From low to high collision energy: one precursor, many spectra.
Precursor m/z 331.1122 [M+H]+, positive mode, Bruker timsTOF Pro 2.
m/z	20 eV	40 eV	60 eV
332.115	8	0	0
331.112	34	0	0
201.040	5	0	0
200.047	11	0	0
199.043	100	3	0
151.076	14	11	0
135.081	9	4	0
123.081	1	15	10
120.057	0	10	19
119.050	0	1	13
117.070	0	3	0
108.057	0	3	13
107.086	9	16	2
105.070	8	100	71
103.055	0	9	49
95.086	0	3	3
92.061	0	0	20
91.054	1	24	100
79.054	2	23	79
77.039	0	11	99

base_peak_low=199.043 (C9H11O3S+); base_peak_high=91.054 (C7H7+)
Formula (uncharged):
C17H18N2O3S
Compound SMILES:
S(=O)(=O)(c1cc(C)c(C)cc1OC)n1c(C)nc2ccccc21
